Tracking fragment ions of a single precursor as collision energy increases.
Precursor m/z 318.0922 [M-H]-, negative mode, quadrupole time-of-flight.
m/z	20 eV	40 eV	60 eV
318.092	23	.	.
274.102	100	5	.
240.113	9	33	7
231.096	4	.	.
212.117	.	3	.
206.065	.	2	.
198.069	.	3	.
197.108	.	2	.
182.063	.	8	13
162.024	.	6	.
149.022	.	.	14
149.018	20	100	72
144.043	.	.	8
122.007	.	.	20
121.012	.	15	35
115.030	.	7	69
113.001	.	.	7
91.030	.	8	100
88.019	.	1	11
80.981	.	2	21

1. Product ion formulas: 274.102 C14H16N3OS-, 182.063 C9H12NOS-, 149.018 C7H5N2S-, 122.007 C6H4NS-, 80.981 C4HS-
2. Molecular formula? C15H17N3O3S
3. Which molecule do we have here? 4-methyl-1-[5-(1H-pyrazol-3-yl)thiophene-2-carbonyl]piperidine-2-carboxylic acid
4. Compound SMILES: CC1CCN(C(=O)c2ccc(-c3cc[nH]n3)s2)C(C(=O)O)C1
